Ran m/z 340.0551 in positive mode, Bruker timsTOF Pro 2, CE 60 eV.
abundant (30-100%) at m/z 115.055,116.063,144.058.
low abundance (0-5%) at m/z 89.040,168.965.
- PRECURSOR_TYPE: [M+H]+
- Monoisotopic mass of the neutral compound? 339.0470
- Composition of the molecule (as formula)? C15H18BrNO3
- Output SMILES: COC(=O)C(C)(C)NC(=O)C1CC1c1ccc(Br)cc1
- Identify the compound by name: methyl 2-{[2-(4-bromophenyl)cyclopropyl]formamido}-2-methylpropanoate
